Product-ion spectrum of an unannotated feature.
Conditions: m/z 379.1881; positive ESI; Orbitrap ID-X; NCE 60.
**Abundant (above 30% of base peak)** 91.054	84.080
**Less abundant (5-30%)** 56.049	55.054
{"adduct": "[M+H]+", "formula": "C20H22N6O2", "groups": "urea, benzene ring, pyridine, piperidine", "smiles": "O=C(Nc1cccn(Cc2ccccc2)c1=O)N1CCC(n2ccnn2)CC1"}
